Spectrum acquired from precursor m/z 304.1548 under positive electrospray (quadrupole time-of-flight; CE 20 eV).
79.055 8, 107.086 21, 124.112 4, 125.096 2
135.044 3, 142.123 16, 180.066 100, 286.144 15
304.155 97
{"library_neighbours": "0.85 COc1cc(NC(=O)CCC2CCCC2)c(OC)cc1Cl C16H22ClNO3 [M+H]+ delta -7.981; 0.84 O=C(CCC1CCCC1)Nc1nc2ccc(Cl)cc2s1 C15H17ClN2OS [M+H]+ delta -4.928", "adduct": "[M+H]+", "formula": "C17H21NO4", "fragments": "286.144 C17H20NO3+; 180.066 C9H10NO3+; 142.123 C8H16NO+; 107.086 C8H11+; 79.055 C6H7+", "name": "4-({[(1R,3R,5S,8S)-8-hydroxybicyclo[3.2.1]octan-3-yl]carbamoyl}methyl)benzoic acid", "smiles": "C(=O)(O)c1ccc(CC(=O)NC2CC3CCC(C2)C3O)cc1"}
